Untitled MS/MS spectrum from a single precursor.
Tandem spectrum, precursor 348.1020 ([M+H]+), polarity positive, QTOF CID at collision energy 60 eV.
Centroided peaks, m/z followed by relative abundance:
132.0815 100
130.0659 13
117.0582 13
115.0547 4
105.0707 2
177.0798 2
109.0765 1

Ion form [M+H]+; neutral M computed as 348.1020 - 1.0073 = 347.0947.
10 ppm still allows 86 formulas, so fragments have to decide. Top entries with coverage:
C14H11F2N7O2 +1.4 ppm, 100%
C17H13N7S -1.7 ppm, 100%
C11H12F3N7O3 -1.9 ppm, 100%
C16H17N3O4S +2.2 ppm, 100%
Peak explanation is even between C16H17N3O4S and C17H13N7S. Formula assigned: C16H17N3O4S (+2.2 ppm, RDBE 10).
The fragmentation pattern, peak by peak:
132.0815 C9H10N+, loss of C7H8N2O4S
130.0659 C9H8N+, loss of C7H10N2O4S
117.0582 C8H7N+, loss of C8H11N2O4S
115.0547 C9H7+, loss of C7H11N3O4S
Structural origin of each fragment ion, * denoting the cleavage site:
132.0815 *C1CCN(*)c2ccccc21
130.0659 *C1CCN(*)c2ccccc21
Structure: O=C(O)C1CCN(S(=O)(=O)c2cnc3n2CCC3)c2ccccc21 (C16H17N3O4S).
